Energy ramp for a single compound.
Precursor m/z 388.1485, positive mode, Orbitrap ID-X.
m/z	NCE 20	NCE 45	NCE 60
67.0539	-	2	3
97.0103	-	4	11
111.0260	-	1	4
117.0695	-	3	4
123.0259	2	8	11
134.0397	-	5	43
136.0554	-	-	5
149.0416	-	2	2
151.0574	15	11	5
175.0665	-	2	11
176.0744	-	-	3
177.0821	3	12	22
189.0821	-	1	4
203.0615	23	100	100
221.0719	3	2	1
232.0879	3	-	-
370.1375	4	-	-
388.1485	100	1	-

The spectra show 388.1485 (C20H23FN3O2S+) as the strongest signal at low energy, with 203.0615 (C11H8FN2O+) taking its place at high energy.
{"adduct": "[M+H]+", "formula": "C20H22FN3O2S", "smiles": "Cn1nc(-c2ccc(F)cc2)cc1C(=O)NCCC(CCO)c1cccs1"}
